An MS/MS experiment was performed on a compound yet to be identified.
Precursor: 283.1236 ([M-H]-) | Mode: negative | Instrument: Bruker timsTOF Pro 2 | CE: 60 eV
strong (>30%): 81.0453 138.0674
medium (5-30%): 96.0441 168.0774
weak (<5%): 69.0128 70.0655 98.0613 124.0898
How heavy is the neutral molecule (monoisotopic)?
284.1307
Give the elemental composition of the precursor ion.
C12H19N4O2S-
Candidate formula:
C12H20N4O2S
Compound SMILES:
CC(C)Cc1nnc(NC(=O)N(C)C2CCOC2)s1
